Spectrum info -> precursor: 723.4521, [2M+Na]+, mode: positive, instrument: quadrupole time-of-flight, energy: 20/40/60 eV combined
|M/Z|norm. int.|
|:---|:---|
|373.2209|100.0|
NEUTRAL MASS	350.2318
FORMULA	C18H30N4O3
SMILES	CC(C)(C)c1noc(CCC(=O)N2CCN(CC3CCOC3)CC2)n1
NAME	3-(3-tert-butyl-1,2,4-oxadiazol-5-yl)-1-{4-[(oxolan-3-yl)methyl]piperazin-1-yl}propan-1-one
